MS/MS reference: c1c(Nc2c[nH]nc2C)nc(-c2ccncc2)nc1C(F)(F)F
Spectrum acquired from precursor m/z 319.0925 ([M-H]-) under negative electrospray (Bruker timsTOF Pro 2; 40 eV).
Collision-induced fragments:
30-100%: [100.000 / 120.006 / 184.031 / 204.037 / 224.043 / 250.048 / 319.092]
5-30%: [129.045 / 210.035 / 212.043 / 221.083 / 230.040 / 238.056 / 239.055 / 277.058]
0-5%: [154.042 / 209.027 / 211.041 / 258.059]
Collision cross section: 180.6
